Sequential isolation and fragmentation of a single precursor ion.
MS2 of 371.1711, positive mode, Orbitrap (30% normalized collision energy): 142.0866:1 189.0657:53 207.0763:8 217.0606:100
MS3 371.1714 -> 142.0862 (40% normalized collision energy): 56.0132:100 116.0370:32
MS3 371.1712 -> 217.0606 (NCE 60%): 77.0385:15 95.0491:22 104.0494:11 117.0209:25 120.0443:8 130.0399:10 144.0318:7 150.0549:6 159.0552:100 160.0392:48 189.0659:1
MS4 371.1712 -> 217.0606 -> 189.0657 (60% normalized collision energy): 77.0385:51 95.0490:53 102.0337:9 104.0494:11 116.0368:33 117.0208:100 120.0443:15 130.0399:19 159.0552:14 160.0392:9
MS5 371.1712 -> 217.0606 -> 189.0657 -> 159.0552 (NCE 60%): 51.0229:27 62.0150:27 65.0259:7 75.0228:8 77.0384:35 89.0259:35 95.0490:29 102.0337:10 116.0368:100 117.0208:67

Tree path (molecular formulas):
C19H23N4O4+ -(C8H14N2O)-> C11H9N2O3+ -(CO)-> C10H9N2O2+ -(CH2O)-> C9H7N2O+
PRECURSOR_TYPE:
[M+H]+
Candidate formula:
C19H22N4O4
Propose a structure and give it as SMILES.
COc1ccc2c(=O)n(CC(=O)N3CCN(C(=O)C4CC4)CC3)cnc2c1
